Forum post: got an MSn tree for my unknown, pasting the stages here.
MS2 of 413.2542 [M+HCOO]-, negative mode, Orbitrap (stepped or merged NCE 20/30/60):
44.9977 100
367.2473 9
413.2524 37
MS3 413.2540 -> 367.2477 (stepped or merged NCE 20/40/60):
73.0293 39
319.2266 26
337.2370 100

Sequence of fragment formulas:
C22H37O7- -(CH2O2)-> C21H35O5-
formula	C21H36O5
class	Lipids and lipid-like molecules > Steroids and steroid derivatives > Hydroxysteroids
smiles	CC12CCC(O)CC1CCC1C2C(O)CC2(C)C1CCC2(O)C(O)CO
name	Cortol
